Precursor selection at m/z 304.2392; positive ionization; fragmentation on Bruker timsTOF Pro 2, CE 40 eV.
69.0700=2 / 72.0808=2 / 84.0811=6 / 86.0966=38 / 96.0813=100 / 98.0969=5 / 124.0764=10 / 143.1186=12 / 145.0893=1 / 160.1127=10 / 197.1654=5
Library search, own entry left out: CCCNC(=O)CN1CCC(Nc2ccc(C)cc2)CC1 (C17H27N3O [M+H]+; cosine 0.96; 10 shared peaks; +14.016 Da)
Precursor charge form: [M+H]+
Write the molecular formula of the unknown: C18H29N3O
Label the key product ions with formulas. 197.1654 C11H21N2O+, 160.1127 C11H14N+, 143.1186 C7H15N2O+, 124.0764 C7H10NO+, 98.0969 C6H12N+, 96.0813 C6H10N+, 86.0966 C5H12N+, 84.0811 C5H10N+
Telltale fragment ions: 84.0811 = tetrahydropyridinium (piperidine type)
double_bond_equivalents: 6
Proposed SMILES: Cc1ccccc1NC1CCN(CC(=O)NCC(C)C)CC1
